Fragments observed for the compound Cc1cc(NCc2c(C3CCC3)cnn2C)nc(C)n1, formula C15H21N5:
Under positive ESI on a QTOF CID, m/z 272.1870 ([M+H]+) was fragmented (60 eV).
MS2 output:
77.0392 177
80.0501 671
92.0498 160
93.0452 190
93.0577 523
94.0658 687
95.0609 93
105.0453 999
119.0607 118
121.0765 899
124.0867 115
133.0768 140
